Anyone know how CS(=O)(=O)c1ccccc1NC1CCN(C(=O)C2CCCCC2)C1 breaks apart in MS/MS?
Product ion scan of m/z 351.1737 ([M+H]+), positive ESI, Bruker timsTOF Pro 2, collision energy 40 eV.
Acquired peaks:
70.066 26
83.086 94
119.074 2
132.082 3
133.089 4
134.085 10
162.116 8
180.140 5
194.024 4
212.073 2
213.072 4
222.019 2
224.077 3
241.101 100
